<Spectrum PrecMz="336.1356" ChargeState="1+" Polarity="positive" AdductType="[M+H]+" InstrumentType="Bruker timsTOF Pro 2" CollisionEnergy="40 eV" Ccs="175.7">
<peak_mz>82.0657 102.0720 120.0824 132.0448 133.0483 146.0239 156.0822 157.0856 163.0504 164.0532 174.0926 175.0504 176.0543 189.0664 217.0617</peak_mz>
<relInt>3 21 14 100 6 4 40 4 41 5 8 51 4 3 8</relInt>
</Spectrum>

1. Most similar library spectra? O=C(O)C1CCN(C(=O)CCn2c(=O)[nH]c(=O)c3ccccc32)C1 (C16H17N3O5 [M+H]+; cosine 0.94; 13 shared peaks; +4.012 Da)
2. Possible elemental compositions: C16H18FN3O4 (+0.6 ppm), C12H17N9OS (+1.9 ppm), C12H22FN5OS2 (+10.0 ppm); 58 CHNOPSFCl formulas within 10 ppm
3. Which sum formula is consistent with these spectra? C16H18FN3O4
4. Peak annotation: 175.0504 C9H7N2O2+; 163.0504 C8H7N2O2+; 156.0822 C8H11FNO+
5. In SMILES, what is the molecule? O=C(CCn1c(=O)[nH]c(=O)c2ccccc21)N1CC(F)CC1CO
